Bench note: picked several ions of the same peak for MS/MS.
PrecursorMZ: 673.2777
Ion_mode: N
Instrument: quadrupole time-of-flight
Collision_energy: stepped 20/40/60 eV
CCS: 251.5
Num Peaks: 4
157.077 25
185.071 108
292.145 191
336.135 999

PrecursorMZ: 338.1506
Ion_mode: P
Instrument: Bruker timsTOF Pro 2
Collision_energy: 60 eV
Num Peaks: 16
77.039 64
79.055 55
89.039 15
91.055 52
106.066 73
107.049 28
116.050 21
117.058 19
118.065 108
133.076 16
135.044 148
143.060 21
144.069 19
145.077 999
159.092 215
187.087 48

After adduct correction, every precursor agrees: 337.1425 from 673.2777 as [2M-H]-, 337.1433 from 338.1506 as [M+H]+.
What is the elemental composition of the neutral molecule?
C19H19N3O3
Which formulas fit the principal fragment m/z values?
from the [M+H]+ precursor, 159.092 C10H11N2+, 145.077 C9H9N2+, 135.044 C8H7O2+, 118.065 C8H8N+, 106.066 C7H8N+
Enter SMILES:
Cc1cccc2[nH]c(CCC(=O)NCc3cccc(C(=O)O)c3)nc12
